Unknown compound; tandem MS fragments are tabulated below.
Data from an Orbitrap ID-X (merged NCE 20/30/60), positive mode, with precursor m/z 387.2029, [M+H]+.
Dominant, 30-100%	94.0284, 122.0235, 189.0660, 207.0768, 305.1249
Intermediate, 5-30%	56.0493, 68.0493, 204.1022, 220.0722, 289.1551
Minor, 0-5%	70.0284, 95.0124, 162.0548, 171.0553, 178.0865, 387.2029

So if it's [M+H]+, the molecule itself is 387.2029 - 1.0073 = 386.1956 Da.
Candidate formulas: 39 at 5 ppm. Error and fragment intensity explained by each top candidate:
C20H26N4O4 +0.6 ppm, 100%
C13H26N10O2S -1.2 ppm, 99%
C14H27N8O3P +3.2 ppm, 99%
Looks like C20H26N4O4 is the answer: fragments fit, +0.6 ppm, RDBE 10.
Candidate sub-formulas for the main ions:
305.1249 C14H17N4O4+, loss of C6H10
207.0768 C10H11N2O3+, loss of C10H16N2O
189.0660 C10H9N2O2+, loss of C10H18N2O2
122.0235 C6H4NO2+, loss of C14H23N3O2
94.0284 C5H4NO+, loss of C15H23N3O3
Likely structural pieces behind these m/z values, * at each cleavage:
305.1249 *Oc1cc(C(=O)N2CC(O)CC2c2nnc(CC)o2)ccn1
207.0768 *Oc1cc(C(=O)N2CC(O)CC2*)ccn1
189.0660 *c1cc(C(=O)N2CC(O)CC2*)ccn1
122.0235 *Oc1cc(C(*)=O)ccn1
Answer: C20H26N4O4, CCc1nnc(C2CC(O)CN2C(=O)c2ccnc(OC3CCCCC3)c2)o1
